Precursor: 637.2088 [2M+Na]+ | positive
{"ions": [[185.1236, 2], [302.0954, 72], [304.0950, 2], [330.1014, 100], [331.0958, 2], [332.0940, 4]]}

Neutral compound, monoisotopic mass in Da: 307.1103
Assigned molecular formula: C13H17N5O2S
What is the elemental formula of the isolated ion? C26H34N10NaO4S2+
2D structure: CCC1CN(C(=O)Cn2nnc(-c3cccs3)n2)CCO1
Compound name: 1-(2-ethylmorpholin-4-yl)-2-[5-(thiophen-2-yl)-2H-1,2,3,4-tetrazol-2-yl]ethan-1-one
Which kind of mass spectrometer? Bruker timsTOF Pro 2
CE: stepped 20/40/60 eV
CCS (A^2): 244.3
